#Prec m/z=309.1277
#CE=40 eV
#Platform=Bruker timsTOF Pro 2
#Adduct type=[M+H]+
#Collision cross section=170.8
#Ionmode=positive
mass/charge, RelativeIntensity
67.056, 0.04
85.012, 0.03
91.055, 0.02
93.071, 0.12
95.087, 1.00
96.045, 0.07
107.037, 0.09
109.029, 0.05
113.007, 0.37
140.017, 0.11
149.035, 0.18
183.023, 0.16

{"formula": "C15H20N2O3S", "smiles": "COCC1(CSc2nnc(-c3ccoc3C)o2)CCCC1"}
